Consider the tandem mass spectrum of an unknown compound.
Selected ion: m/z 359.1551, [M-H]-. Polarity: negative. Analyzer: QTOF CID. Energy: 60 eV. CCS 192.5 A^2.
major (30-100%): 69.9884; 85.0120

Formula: C18H24N4O2S
Smiles: CCc1nnsc1C(=O)NCC(c1ccc(OC)cc1)N1CCCC1
